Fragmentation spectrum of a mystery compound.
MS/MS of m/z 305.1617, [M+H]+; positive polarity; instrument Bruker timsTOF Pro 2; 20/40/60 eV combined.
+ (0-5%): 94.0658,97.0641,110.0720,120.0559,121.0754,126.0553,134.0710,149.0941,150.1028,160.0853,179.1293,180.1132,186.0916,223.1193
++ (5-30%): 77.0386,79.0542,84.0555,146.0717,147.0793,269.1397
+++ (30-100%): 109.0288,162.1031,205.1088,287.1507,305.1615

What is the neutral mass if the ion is [M+H]+? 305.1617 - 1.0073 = 304.1544 Da.
10 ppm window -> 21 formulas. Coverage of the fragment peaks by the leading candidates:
C13H25N2O4P -2.5 ppm, 95%
C15H20N4O3 +2.9 ppm, 99%
C9H21N8O2P +6.3 ppm, 96%
Since C15H20N4O3 explains more fragment intensity than any rival, it was chosen (+2.9 ppm, RDBE 8).
Key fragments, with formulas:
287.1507 C15H19N4O2+, loss of water (H2O)
205.1088 C10H13N4O+, loss of C5H8O2
162.1031 C9H12N3+, loss of C6H9NO3
146.0717 C8H8N3+, loss of C7H13NO3
109.0288 C6H5O2+, loss of C9H16N4O
84.0555 C3H6N3+, loss of C12H15NO3
79.0542 C6H7+, loss of C9H14N4O3
Substructures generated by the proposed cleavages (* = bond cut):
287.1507 *C1CC(c2nncn2C)CC1CNC(=O)c1ccc(C)o1
205.1088 *C(=O)NCC1CC(c2nncn2C)CC1*
162.1031 *CC1CC(c2nncn2C)CC1*
146.0717 *C1CC(c2nncn2C)CC1*
Assigned: N-{[(1R,2R,4S)-2-hydroxy-4-(4-methyl-4H-1,2,4-triazol-3-yl)cyclopentyl]methyl}-5-methylfuran-2-carboxamide / C15H20N4O3 / o1c(C)ccc1C(=O)NCC1CC(c2nncn2C)CC1O
Stereochemical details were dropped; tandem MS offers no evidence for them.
